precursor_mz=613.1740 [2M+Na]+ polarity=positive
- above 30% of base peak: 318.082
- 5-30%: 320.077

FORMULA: C12H17N5S2
INSTRUMENT: Bruker timsTOF Pro 2
COLLISION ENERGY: 20 eV
CCS: 245.9
